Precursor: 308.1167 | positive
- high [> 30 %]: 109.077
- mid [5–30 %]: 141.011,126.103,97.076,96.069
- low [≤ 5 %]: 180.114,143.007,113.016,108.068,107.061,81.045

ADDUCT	[M+H]+
FORMULA	C15H18ClN3O2
FRAGMENTS	141.011 C7H6ClO+; 126.103 C6H12N3+; 109.077 C6H9N2+; 97.076 C5H9N2+; 96.069 C5H8N2+
SMILES	c1cnc(CCNC(=O)CCOc2ccccc2Cl)n1C
INSTRUMENT	Bruker timsTOF Pro 2
COLLISION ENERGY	40 eV
CCS	165.2
